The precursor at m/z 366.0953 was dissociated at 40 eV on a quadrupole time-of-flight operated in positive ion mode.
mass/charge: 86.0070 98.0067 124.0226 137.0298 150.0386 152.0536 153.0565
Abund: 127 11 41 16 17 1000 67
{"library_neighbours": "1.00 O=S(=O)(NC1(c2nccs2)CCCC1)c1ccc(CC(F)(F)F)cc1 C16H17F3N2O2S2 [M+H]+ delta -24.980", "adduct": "[M+H]+", "neutral_mass": "365.0868", "candidate_formulas": "C16H19N3O3S2 (+3.4 ppm), C9H22ClFN5O3PS (+7.3 ppm), C16H13F6NO2 (+8.2 ppm); 119 CHNOPSFCl formulas within 10 ppm", "formula": "C16H19N3O3S2", "fragments": "152.0536 C8H10NS+, 124.0226 C6H6NS+, 86.0070 C3H4NS+", "smiles": "CNC(=O)c1ccc(S(=O)(=O)NC2(c3nccs3)CCCC2)cc1"}
